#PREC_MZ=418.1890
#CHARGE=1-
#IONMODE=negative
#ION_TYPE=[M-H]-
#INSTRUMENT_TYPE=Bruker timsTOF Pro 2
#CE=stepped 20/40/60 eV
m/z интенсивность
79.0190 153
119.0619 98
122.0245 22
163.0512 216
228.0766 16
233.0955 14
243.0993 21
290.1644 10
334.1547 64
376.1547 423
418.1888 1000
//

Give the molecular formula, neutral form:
C23H25N5O3
Functional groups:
amide; benzene ring; furan; pyrazole; pyrimidine
Annotated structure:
Cc1oc2ncn(C)c(=O)c2c1C(=O)Nc1cc(C(C)(C)C)nn1Cc1ccccc1
